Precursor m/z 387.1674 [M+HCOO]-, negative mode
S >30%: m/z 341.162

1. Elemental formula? C18H22N4O3
2. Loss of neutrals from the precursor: CH2O2 (formic acid from the adduct) to 341.162
3. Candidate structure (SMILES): CC(=O)Nc1ccc(C(=O)Nc2cnn(CC3CCOCC3)c2)cc1
4. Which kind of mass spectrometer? Orbitrap ID-X
5. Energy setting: 15% (normalized)
